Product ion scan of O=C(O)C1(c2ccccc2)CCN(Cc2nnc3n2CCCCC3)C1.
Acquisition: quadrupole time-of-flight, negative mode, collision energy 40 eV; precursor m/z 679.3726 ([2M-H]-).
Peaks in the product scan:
over 30%: 117.071 [C9H9-] 177.115 [C9H13N4-] 295.192 [C18H23N4-] | 5 to 30%: 339.181 [C19H23N4O2-]
Collision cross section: 257.4
